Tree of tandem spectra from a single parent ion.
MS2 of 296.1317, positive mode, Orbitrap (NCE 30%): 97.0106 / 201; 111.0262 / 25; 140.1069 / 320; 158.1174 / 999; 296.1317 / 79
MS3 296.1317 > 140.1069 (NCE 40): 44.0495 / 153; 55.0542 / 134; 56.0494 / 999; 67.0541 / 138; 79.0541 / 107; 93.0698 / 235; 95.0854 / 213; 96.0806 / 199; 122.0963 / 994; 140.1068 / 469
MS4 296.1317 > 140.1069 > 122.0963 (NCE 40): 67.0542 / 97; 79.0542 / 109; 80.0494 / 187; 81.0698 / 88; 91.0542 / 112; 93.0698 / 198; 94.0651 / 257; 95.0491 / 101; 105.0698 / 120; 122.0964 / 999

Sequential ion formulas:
C15H22NO3S+ -(C7H8O2S)-> C8H14NO+ -(H2O)-> C8H12N+
Ionization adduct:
[M+H]+
What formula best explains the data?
C15H21NO3S
Structure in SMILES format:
O=C(O)CCC1CCN(C(=O)CCc2cccs2)CC1
